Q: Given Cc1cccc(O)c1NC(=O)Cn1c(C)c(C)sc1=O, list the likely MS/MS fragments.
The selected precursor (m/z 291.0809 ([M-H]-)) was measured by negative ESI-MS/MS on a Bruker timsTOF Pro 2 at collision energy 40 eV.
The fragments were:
121.0536   7 "C7H7NO-" / 122.0616   100 "C7H8NO-" / 128.0175   13 "C5H6NOS-" / 140.0170   4 "C6H6NOS-" / 146.0611   2 "C9H8NO-" / 148.0405   31 "C8H6NO2-"
CCS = 165.6
